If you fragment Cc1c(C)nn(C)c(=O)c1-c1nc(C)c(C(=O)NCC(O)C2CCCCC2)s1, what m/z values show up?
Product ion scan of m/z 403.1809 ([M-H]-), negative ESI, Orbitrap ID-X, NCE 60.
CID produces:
mz	norm. int.	annotation
70.9956	100
41.9981	34	CNO-
162.0668	18
234.0702	8	C11H12N3OS-
65.0140	6
136.0222	5
82.9957	5	C4H3S-
118.0408	5
